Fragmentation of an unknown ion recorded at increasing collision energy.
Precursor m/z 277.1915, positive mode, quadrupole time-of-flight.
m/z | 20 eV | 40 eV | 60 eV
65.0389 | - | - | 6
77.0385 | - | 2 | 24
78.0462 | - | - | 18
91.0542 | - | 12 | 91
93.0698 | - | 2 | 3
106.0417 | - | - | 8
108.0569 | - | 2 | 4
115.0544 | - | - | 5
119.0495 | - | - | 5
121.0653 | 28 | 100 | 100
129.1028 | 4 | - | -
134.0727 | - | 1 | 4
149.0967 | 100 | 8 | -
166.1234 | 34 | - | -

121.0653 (C8H9O+) becomes the base peak at high energy, while 149.0967 (C10H13O+) holds that role at low energy.
Adduct: [M+H]+. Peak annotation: 166.1234 C10H16NO+, 149.0967 C10H13O+, 121.0653 C8H9O+, 91.0542 C7H7+, 78.0462 C6H6+, 77.0385 C6H5+. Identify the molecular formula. C16H24N2O2. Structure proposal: COc1cccc(CC(C)NC(=O)NC2CC(C)C2)c1.
